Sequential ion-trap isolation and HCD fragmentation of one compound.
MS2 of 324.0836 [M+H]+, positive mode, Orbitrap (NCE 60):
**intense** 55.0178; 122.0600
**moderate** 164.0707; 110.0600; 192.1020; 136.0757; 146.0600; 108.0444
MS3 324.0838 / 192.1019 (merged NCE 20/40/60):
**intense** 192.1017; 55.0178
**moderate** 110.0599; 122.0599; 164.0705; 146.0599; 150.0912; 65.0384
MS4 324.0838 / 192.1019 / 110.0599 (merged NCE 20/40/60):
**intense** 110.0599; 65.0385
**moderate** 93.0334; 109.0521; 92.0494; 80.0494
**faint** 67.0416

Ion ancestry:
C14H18N3O2S2+, minus C3H4N2S2 gives C11H14NO2+, minus C5H6O gives C6H8NO+
Formula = C14H17N3O2S2
Smiles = CCOc1ccc(NC(=O)CCSc2nnc(C)s2)cc1
